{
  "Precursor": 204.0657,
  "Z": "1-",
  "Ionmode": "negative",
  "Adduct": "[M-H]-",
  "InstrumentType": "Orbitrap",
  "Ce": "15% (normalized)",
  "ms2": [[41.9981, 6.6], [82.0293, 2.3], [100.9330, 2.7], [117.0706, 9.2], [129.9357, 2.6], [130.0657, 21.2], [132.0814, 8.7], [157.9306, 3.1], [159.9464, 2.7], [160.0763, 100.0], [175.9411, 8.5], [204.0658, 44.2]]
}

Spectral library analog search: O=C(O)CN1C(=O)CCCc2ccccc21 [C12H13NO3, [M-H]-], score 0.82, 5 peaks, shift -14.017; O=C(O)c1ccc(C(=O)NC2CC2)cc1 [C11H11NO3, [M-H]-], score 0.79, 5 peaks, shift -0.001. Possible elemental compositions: C6H12ClN5O (-0.3 ppm), C5H12N5O2P (+0.6 ppm), C6H11F4NO2 (+1.9 ppm), C9H13F2NS (-3.4 ppm), C11H11NO3 (-4.5 ppm). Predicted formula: C11H11NO3. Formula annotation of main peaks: 160.0763 C10H10NO-; 132.0814 C9H10N-; 130.0657 C9H8N-; 41.9981 CNO-. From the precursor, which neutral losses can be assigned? CO2 (carbon dioxide) to 160.0763. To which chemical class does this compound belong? Amino acids, peptides, and analogues. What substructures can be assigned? carboxylic acid, amide, benzene ring. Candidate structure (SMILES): O=C(O)CNC(=O)C=Cc1ccccc1. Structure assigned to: Cinnamoylglycine.
